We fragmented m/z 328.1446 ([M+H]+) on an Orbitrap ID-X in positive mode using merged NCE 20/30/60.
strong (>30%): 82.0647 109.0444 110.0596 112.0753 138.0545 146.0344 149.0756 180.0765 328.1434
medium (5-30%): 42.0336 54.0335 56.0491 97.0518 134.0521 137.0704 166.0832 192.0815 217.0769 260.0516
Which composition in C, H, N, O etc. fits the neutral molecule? C18H18FN3O2
Which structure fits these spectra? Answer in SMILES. C1(c2noc(-c3oc(CC)nc3C)n2)(c2cc(F)ccc2C)CC1
